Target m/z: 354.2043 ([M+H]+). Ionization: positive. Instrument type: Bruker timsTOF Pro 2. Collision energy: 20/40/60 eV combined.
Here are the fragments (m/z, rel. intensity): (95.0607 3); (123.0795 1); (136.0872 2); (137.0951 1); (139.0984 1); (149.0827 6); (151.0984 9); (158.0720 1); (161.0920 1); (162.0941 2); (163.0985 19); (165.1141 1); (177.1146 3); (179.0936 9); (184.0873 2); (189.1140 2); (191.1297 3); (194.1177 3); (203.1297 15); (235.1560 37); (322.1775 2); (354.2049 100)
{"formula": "C18H23N7O", "groups": "methoxy, aniline nitrogen, nitrile, pyridine, pyrrolidine, pyrimidine", "smiles": "COC1CC(CNc2cccnc2C#N)N(c2cc(N(C)C)ncn2)C1"}
